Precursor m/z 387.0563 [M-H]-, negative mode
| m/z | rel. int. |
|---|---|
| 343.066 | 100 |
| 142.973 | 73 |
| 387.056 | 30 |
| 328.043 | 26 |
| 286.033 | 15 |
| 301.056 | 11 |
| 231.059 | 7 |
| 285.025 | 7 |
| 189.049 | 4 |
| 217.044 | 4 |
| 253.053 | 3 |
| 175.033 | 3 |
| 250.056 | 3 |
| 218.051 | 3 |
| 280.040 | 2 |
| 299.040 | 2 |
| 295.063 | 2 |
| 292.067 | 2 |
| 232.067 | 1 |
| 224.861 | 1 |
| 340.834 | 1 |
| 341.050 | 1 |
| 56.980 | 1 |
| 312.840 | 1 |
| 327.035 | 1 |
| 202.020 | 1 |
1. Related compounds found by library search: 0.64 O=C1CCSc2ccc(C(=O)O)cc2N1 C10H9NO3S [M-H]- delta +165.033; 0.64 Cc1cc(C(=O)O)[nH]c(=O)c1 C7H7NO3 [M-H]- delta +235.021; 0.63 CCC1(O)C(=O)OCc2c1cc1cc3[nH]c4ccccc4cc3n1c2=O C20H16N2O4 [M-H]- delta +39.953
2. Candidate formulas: C19H17ClN2O3S (-3.3 ppm), C9H20ClF3N4O3S2 (+4.7 ppm), C18H9FN8S (-4.9 ppm); 108 CHNOPSFCl formulas within 5 ppm
3. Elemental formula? C19H17ClN2O3S
4. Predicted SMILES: c1(Sc2c(C)n(CC(=O)O)c3cccc(NC(C)=O)c23)ccc(Cl)cc1
5. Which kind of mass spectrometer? Orbitrap ID-X, MSn scans merged into one pseudo-MS2
6. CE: NCE 15/20/40/60 merged
